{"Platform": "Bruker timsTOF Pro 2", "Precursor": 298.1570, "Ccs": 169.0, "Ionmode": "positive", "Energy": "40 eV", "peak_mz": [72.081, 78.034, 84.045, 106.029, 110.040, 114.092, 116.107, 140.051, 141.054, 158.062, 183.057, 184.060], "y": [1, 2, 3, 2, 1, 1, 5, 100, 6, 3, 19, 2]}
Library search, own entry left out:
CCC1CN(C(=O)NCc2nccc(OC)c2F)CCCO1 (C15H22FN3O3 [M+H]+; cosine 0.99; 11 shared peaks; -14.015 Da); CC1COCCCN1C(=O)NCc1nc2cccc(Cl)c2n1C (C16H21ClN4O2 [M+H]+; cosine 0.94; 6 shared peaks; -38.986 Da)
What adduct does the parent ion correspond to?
[M+H]+
Which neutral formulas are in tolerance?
C9H24ClN7S (-1.7 ppm), C14H20FN3O3 (+2.9 ppm), C9H23N5O4S (+8.9 ppm); 22 CHNOPSFCl formulas within 10 ppm
What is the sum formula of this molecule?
C14H20FN3O3
Structure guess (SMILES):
COc1ccnc(CNC(=O)N2CCCOC(C)C2)c1F
